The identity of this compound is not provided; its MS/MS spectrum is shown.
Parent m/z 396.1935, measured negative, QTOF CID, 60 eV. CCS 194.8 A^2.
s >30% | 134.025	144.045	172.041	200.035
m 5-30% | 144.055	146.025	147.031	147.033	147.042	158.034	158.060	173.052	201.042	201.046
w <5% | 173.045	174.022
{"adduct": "[M-H]-", "formula": "C22H27N3O4", "smiles": "c1(OCC(=O)N2CCCC3CNCCCC32)cccc(NC(=O)c2ccco2)c1", "name": "N-[3-(2-{decahydro-1H-pyrido[3,2-c]azepin-1-yl}-2-oxoethoxy)phenyl]furan-2-carboxamide"}
